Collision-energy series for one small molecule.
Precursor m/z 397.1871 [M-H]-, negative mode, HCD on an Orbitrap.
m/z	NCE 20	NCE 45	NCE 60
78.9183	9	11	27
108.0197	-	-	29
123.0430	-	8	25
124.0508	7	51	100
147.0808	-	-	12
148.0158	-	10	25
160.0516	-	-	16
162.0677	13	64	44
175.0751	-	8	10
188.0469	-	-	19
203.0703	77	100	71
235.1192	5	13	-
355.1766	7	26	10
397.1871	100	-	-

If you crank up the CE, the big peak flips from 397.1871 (C21H25N4O4-) to 124.0508 (C5H6N3O-).
Assigned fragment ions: 355.1766 C19H23N4O3-, 235.1192 C11H15N4O2-, 162.0677 C8H8N3O-, 147.0808 C10H11O-, 124.0508 C5H6N3O-, 123.0430 C5H5N3O-, 108.0197 C4H2N3O-. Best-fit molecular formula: C21H26N4O4. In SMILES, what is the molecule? CC(=O)Nc1cnn(C2CCN(C(=O)COc3cccc4c3OC(C)(C)C4)C2)c1.
